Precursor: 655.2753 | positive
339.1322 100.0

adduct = [2M+Na]+
formula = C17H20N2O4
fragments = 339.1322 C17H20N2NaO4+
instrument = Bruker timsTOF Pro 2
collision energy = 20/40/60 eV combined
ccs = 253.6
